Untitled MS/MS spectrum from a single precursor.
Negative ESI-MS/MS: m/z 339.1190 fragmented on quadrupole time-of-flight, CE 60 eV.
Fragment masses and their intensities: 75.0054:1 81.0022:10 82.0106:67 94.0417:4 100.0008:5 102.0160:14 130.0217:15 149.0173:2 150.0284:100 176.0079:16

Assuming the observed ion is [M-H]-, M is 339.1190 + 1.0073 = 340.1263 Da.
Mass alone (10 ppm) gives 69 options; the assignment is C14H15F3N6O, error +1.0 ppm, RDBE 9.
Formulas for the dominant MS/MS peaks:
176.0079 C5HF3N3O-, loss of C9H13N3
150.0284 C4H3F3N3-, loss of C10H11N3O
130.0217 C4H2F2N3-, loss of C10H12FN3O
102.0160 C4H2F2N-, loss of C10H12FN5O
100.0008 C4F2N-, loss of C10H14FN5O
Pretty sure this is C1CN(c2cnccn2)CCC1C(=O)Nc1cc(C(F)(F)F)n[nH]1 - formula checks out as C14H15F3N6O.
